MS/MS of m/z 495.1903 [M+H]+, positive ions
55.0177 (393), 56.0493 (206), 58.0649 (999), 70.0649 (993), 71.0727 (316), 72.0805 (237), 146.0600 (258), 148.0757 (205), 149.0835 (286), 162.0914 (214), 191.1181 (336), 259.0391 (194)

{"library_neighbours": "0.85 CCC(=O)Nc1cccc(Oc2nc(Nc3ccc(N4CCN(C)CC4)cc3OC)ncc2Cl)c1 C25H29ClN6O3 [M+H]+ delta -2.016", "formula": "C25H27ClN6O3", "fragments": "191.1181 C11H15N2O+, 162.0914 C10H12NO+, 146.0600 C9H8NO+, 72.0805 C4H10N+, 71.0727 C4H9N+, 70.0649 C4H8N+, 58.0649 C3H8N+, 55.0177 C3H3O+", "smiles": "C=CC(=O)Nc1cccc(Oc2nc(Nc3ccc(N4CCN(C)CC4)cc3OC)ncc2Cl)c1", "instrument": "Orbitrap ID-X", "collision_energy": "60% (normalized)"}
